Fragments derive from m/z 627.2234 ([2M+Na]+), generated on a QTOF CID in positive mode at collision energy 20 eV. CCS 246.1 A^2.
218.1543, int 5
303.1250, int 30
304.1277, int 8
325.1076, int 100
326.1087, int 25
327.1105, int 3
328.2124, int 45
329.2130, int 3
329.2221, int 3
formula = C18H14N4O
rdbe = 14
